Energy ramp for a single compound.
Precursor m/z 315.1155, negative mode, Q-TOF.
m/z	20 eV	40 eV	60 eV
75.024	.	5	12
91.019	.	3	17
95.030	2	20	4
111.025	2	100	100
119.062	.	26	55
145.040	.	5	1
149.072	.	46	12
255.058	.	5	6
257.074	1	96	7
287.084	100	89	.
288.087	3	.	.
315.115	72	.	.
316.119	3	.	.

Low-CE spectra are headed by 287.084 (C15H12FN2O3-); high-CE spectra are headed by 111.025 (C6H4FO-).
Question: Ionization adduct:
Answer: [M-H]-
Question: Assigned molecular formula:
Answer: C17H17FN2O3
Question: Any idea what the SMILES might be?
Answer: CCOc1c(F)cccc1C(=O)Nc1cnc2c(c1)COCC2
